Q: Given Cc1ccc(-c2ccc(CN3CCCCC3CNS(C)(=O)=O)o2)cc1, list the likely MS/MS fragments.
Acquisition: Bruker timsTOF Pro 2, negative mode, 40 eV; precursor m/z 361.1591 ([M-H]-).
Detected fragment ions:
- MEDIUM [5–30 %]: 119.052 143.088 157.067 185.098 209.098 [C15H13O-] 253.147 [C17H19NO-]
- LARGE [> 30 %]: 78.986 [CH3O2S-] 93.997 [CH4NO2S-] 133.065 [C9H9O-] 159.082 [C11H11O-] 189.070 [C7H13N2O2S-] 191.086 [C7H15N2O2S-]
